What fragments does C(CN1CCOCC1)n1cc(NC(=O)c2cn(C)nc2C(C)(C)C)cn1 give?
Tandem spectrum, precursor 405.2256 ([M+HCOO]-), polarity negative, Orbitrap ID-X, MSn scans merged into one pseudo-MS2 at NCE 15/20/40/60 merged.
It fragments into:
44.9977/74.7; 61.9878/16.8; 86.0611/3.8 = C4H8NO-; 108.0203/35.4 = C4H2N3O-; 134.0360/4.6 = C6H4N3O-; 137.1084/5.6 = C8H13N2-; 245.1280/7.1; 359.2200/100.0 = C18H27N6O2-
